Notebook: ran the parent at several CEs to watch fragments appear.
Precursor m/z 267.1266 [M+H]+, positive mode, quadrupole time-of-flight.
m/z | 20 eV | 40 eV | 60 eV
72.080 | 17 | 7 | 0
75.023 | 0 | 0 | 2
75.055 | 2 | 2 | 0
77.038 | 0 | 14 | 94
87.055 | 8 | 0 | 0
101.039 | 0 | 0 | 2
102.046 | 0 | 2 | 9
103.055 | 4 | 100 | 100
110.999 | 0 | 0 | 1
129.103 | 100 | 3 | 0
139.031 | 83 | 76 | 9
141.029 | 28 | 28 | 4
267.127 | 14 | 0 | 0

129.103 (C6H13N2O+) dominates at low energy and 103.055 (C8H7+) at high energy.
Q: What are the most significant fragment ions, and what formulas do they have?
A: 139.031 C8H8Cl+; 129.103 C6H13N2O+; 103.055 C8H7+; 77.038 C6H5+; 72.080 C4H10N+
Q: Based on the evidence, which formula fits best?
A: C14H19ClN2O
Q: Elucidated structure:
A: Clc1ccc(C(C)N(C)C(=O)NCC2CC2)cc1
Q: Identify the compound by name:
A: 1-[1-(4-chlorophenyl)ethyl]-3-(cyclopropylmethyl)-1-methylurea
